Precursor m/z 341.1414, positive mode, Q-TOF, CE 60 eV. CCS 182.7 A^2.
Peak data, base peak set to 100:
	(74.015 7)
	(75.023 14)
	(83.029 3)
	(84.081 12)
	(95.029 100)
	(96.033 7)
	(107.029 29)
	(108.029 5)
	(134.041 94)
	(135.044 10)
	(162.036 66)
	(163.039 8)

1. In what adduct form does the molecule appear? [M+H]+
2. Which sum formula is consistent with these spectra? C18H17FN4O2
3. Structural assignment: O=C(c1cc(-c2cccc(F)c2)no1)N1CCCC(n2cccn2)C1
